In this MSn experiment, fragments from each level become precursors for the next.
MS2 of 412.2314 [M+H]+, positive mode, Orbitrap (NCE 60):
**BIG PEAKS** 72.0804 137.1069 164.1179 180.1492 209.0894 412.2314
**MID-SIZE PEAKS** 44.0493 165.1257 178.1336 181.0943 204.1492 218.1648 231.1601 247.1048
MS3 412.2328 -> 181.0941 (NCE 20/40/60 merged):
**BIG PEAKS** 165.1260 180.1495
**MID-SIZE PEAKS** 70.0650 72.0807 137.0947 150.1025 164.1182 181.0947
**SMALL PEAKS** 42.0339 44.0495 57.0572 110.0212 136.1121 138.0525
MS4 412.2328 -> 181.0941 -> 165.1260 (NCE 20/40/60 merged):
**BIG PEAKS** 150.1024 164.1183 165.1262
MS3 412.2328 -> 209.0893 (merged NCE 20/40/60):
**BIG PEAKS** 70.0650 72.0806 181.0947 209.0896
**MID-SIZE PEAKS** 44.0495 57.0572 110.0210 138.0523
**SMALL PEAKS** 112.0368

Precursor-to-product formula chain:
C20H29F3N5O+ -(C13H17N3O)-> C7H12F3N2+
C20H29F3N5O+ -(C12H17N3)-> C8H12F3N2O+
Q: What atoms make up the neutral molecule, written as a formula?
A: C20H28F3N5O
Q: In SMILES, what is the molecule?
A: CC(C)(C)c1ccc(N2CC3CN(C4CCN(CC(F)(F)F)C4=O)CC3C2)nn1
